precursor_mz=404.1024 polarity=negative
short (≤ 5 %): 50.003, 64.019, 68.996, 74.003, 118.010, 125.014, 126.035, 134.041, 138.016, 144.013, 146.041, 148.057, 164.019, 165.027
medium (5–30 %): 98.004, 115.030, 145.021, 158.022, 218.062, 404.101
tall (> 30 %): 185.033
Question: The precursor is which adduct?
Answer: [M-H]-
Question: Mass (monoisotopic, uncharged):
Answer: 405.1100
Question: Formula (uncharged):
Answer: C20H15F4N3O2
Question: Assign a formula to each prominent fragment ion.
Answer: 185.033 C8H4F3N2-; 158.022 C7H3F3N-; 145.021 C8H2FN2-; 115.030 C7H3N2-; 98.004 C7N-
Question: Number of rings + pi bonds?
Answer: 13
Question: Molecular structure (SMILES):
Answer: c1cc2c(ccn2CC(C)(O)C(=O)Nc2ccc(C#N)c(C(F)(F)F)c2)cc1F
Question: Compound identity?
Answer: (R)-UT-155
Question: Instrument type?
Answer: Orbitrap ID-X, MSn scans merged into one pseudo-MS2
Question: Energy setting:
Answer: NCE 20/30/40/60 merged
